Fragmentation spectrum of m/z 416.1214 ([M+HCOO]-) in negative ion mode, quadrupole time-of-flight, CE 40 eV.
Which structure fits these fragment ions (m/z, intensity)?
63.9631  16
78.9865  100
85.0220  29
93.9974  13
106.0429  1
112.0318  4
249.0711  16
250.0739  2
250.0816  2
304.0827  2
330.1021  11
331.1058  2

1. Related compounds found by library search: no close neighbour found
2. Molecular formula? C15H19F2N5O2S
3. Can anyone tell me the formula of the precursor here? C16H20F2N5O4S-
4. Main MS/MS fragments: 93.9974 CH4NO2S-; 78.9865 CH3O2S-; 63.9631 O2S-
5. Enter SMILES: c1(CNc2cccc3c2CCN(S(C)(=O)=O)C3)ncnn1CC(F)F
